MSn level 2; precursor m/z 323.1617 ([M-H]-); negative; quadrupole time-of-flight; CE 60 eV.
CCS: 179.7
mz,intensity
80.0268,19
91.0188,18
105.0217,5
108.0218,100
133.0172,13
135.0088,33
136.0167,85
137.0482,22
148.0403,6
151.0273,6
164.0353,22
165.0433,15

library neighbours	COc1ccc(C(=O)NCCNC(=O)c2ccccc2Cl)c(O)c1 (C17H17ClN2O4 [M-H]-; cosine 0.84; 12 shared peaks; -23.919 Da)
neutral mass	324.1685
formula	C16H24N2O5
smiles	CC(O)(CNC(=O)c1ccc(OC)cc1O)CN1CCOCC1
